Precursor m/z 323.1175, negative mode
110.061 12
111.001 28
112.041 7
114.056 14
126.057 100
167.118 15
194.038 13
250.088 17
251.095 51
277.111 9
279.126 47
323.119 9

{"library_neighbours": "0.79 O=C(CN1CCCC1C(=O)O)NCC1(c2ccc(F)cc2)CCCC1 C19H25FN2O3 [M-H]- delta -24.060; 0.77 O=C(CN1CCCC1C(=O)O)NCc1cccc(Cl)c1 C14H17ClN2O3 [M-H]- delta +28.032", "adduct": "[M-H]-", "candidate_formulas": "C16H21ClN2O3 (+2.2 ppm), C9H15F3N8O2 (-6.9 ppm), C14H20ClF3N2O (+9.7 ppm); 49 CHNOPSFCl formulas within 10 ppm", "formula": "C16H21ClN2O3", "precursor_ion": "C16H20ClN2O3-", "smiles": "CCC(NC(=O)CN1CCCC1C(=O)O)c1ccc(Cl)cc1", "instrument": "Bruker timsTOF Pro 2", "collision_energy": "40 eV", "ccs": "178.8"}
